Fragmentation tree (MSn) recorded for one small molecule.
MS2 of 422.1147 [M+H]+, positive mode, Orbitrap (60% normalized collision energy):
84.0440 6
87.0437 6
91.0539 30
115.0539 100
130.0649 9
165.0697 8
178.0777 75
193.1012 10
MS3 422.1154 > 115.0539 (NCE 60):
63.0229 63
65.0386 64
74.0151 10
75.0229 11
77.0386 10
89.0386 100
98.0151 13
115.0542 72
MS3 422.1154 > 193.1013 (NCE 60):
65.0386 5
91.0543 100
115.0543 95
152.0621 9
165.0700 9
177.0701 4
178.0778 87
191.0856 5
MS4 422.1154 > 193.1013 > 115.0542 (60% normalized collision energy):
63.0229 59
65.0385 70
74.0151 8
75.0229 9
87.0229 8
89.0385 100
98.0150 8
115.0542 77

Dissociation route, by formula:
C20H19F3N3O2S+ -(C11H12F3N3O2S)-> C9H7+
C20H19F3N3O2S+ -(C5H6F3N3O2S)-> C15H13+ -(C6H6)-> C9H7+
formula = C20H18F3N3O2S
smiles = Cn1cc(S(=O)(=O)N2Cc3ccccc3C(c3ccccc3)C2)c(C(F)(F)F)n1
